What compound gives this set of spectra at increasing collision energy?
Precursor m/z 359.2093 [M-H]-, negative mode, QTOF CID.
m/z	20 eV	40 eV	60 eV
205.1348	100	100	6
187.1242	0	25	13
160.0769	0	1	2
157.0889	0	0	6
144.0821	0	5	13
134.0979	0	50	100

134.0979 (C9H12N-) becomes the base peak at high energy, while 205.1348 (C12H17N2O-) holds that role at low energy.
Q: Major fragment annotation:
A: 205.1348 C12H17N2O-, 187.1242 C12H15N2-, 144.0821 C10H10N-, 134.0979 C9H12N-
Q: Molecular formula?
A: C19H28N4O3
Q: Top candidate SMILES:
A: Cc1cc(C)c(NC(=O)CN(C)C(=O)NC2CCCCNC2=O)c(C)c1
